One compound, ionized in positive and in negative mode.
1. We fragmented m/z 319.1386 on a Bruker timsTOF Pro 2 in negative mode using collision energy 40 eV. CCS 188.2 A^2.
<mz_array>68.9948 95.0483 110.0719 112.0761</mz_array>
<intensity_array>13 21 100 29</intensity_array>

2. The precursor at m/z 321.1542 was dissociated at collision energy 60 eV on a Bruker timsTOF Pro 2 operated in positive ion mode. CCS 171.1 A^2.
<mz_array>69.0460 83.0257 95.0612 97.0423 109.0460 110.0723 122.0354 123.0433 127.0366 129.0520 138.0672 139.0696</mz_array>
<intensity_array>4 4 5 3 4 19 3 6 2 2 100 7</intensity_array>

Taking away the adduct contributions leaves 320.1459 from 319.1386 as [M-H]-, 320.1469 from 321.1542 as [M+H]+.
FORMULA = C13H19F3N4O2
FRAGMENTS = from the [M-H]- precursor, 112.0761 C6H10NO-; 110.0719 C5H8N3-; 95.0483 C6H7O-; 68.9948 CF3-
SMILES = Cc1cc(NC(=O)N2CCCC(O)(C(F)(F)F)CC2)n(C)n1
